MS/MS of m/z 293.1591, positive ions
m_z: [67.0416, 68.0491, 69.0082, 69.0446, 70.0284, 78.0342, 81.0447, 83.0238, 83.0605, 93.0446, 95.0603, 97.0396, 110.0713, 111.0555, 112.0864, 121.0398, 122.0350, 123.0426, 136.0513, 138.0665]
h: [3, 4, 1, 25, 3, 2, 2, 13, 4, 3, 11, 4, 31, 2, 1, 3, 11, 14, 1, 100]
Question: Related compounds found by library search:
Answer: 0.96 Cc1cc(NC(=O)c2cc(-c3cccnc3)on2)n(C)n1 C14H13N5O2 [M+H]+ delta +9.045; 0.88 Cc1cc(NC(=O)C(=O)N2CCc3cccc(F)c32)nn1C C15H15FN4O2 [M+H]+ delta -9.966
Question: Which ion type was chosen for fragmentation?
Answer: [M+H]+
Question: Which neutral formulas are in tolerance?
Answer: C12H19F3N4O (+2.5 ppm), C15H18F2N4 (+6.4 ppm), C17H24O2S (+7.3 ppm); 16 CHNOPSFCl formulas within 10 ppm
Question: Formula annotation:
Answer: C12H19F3N4O
Question: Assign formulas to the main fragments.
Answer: 138.0665 C6H8N3O+, 123.0426 C5H6F3+, 110.0713 C5H8N3+
Question: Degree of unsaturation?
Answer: 4
Question: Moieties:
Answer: urea; pyrazole; trifluoromethyl
Question: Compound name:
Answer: 3-butyl-1-(1,3-dimethyl-1H-pyrazol-5-yl)-3-(2,2,2-trifluoroethyl)urea
Question: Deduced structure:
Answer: FC(F)(F)CN(CCCC)C(=O)Nc1cc(C)nn1C
Question: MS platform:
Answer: Bruker timsTOF Pro 2
Question: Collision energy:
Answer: 60 eV
Question: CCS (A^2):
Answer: 166.4
